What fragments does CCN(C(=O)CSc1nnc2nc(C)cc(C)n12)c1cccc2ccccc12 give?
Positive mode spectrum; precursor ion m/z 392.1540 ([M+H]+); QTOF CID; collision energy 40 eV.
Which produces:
107.061=41
141.071=55
149.083=25
166.044=12
179.039=100
181.045=13
184.077=12
184.113=9
193.055=16
210.092=12
212.108=10
221.050=71
Ion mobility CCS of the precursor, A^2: 193.9
